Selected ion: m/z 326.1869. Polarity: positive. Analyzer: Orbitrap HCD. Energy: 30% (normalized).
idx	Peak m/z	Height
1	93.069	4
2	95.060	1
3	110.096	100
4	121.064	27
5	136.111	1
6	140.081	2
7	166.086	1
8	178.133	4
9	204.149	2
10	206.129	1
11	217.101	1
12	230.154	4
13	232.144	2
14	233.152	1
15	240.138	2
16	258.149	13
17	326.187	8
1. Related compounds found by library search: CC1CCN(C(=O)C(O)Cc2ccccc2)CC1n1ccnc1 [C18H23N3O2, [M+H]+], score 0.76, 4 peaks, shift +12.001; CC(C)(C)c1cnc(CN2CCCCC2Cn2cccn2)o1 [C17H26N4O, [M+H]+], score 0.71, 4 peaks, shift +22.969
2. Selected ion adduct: [M+H]+
3. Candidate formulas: C12H23N9S (-0.3 ppm), C14H26F3N3S (-1.0 ppm), C19H23N3O2 (+1.8 ppm), C17H28NO3P (-3.3 ppm), C11H27N5O4S (+3.8 ppm); 14 CHNOPSFCl formulas within 5 ppm
4. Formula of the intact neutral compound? C19H23N3O2
5. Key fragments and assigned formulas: 258.149 C16H20NO2+; 230.154 C15H20NO+; 178.133 C10H16N3+
6. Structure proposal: CC(Oc1ccccc1)C(=O)N1C2CCC1CC(n1cccn1)C2
